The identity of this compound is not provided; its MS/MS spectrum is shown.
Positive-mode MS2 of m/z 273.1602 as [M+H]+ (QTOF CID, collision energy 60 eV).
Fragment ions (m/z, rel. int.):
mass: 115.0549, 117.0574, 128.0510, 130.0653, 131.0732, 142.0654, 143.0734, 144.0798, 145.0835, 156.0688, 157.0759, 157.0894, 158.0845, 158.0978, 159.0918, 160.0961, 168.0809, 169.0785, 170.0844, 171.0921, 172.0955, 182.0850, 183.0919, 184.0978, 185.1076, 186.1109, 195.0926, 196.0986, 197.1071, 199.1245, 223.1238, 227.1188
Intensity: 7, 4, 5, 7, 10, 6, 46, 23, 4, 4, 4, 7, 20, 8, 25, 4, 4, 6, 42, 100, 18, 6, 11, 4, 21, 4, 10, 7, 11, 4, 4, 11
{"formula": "C16H20N2O2", "smiles": "Cc1cc(N2CCCC(O)(CO)C2)c2ccccc2n1"}
